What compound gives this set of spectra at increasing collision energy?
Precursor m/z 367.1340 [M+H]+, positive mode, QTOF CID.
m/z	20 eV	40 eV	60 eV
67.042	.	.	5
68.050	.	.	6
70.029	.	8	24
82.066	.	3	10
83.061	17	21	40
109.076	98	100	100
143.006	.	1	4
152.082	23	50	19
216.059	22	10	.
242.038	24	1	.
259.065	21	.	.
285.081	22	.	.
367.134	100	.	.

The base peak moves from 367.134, C17H21ClFN4O2+, at the lowest energy to 109.076, C6H9N2+, at the highest.
Candidate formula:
C17H20ClFN4O2
Candidate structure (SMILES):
CC(NC(=O)N1CCOC(c2ccc(F)cc2Cl)C1)c1cnn(C)c1
Which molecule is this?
2-(2-chloro-4-fluorophenyl)-N-[1-(1-methyl-1H-pyrazol-4-yl)ethyl]morpholine-4-carboxamide
